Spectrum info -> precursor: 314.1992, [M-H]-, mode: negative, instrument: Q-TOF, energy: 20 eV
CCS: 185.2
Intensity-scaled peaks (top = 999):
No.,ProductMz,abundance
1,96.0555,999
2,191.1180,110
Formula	C17H25N5O
Smiles	CCc1nncn1CCNC(=O)NCc1c(C)cc(C)cc1C
Name	3-[2-(3-ethyl-4H-1,2,4-triazol-4-yl)ethyl]-1-[(2,4,6-trimethylphenyl)methyl]urea
